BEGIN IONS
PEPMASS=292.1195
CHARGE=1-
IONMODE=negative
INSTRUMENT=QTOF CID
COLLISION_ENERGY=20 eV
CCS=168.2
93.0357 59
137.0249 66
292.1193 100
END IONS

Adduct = [M-H]-
Formula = C15H19NO5
Fragments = 137.0249 C7H5O3-, 93.0357 C6H5O-
Groups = carboxylic acid, amide, benzene ring
Smiles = O=C(O)c1ccc(OCCNC(=O)C2CCCCO2)cc1
